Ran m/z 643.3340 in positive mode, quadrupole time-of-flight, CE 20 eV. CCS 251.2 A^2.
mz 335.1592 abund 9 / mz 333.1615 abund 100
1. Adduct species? [2M+Na]+
2. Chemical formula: C16H26N2O2S
